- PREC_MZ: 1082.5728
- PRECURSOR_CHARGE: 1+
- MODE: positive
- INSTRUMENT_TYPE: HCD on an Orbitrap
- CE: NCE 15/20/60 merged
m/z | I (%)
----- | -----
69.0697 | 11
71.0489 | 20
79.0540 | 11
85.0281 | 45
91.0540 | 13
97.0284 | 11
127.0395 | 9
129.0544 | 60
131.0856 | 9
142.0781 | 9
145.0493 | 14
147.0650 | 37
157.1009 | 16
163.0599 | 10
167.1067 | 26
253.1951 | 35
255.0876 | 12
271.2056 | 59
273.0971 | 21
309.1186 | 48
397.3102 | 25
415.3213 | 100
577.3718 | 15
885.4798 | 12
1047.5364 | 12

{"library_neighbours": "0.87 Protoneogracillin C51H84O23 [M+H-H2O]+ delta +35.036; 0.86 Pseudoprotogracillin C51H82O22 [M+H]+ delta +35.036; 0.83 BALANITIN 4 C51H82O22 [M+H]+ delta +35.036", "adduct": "[M+NH4]+", "formula": "C51H84O23", "np_class": "Terpenoids > Steroids", "smiles": "CC(CCC1(O)OC2CC3C4CC=C5CC(OC6OC(CO)C(OC7OC(CO)C(O)C(O)C7O)C(O)C6OC6OC(C)C(O)C(O)C6O)CCC5(C)C4CCC3(C)C2C1C)COC1OC(CO)C(O)C(O)C1O", "name": "Protodeltonin", "reported_from": "Balanites aegyptiaca, Trigonella foenum-graecum, Dioscorea sinoparviflora, among others"}
